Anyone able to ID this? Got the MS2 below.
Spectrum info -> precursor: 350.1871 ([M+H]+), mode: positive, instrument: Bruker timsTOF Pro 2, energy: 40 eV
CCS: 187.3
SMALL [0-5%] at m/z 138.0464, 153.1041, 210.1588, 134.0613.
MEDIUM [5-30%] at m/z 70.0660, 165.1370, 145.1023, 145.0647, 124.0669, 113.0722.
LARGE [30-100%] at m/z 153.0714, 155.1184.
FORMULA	C18H24FN3O3
SMILES	COc1cccc(F)c1C(C)NC(=O)N1CCCC1C(=O)NC1CC1
